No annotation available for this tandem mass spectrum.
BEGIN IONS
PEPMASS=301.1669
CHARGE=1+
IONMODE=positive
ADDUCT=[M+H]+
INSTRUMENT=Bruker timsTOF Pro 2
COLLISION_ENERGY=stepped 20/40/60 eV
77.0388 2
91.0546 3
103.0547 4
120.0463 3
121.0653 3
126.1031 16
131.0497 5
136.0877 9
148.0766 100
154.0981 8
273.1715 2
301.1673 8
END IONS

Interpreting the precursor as [M+H]+ gives M = 301.1669 - 1.0073, i.e. 300.1596 Da.
Searched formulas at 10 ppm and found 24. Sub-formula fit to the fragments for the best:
C9H20N10S +1.0 ppm, 99%
C16H20N4O2 +3.3 ppm, 100%
C11H21ClN8 +6.2 ppm, 99%
C9H17FN10O +8.5 ppm, 100%
C11H18F2N8 -8.7 ppm, 97%
Tie-break: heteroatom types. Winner C16H20N4O2 (+3.3 ppm, RDBE 9); runner-up C9H17FN10O needs more element kinds.
Interpretation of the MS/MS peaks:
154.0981 C7H12N3O+, loss of C9H9NO
148.0766 C9H10NO+, loss of C7H11N3O
136.0877 C7H10N3+, loss of C9H11NO2
131.0497 C9H7O+, loss of C7H14N4O
126.1031 C6H12N3+, loss of C10H9NO2
103.0547 C8H7+, loss of C8H14N4O2
91.0546 C7H7+, loss of C9H14N4O2; benzyl/tropylium
Pieces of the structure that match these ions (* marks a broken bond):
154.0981 *C(=O)Nc1cc(CC)n(C)n1
148.0766 *C1NCCOc2ccccc21
126.1031 *Nc1cc(CC)n(C)n1
Answer: C16H20N4O2, CCc1cc(NC(=O)C2NCCOc3ccccc32)nn1C
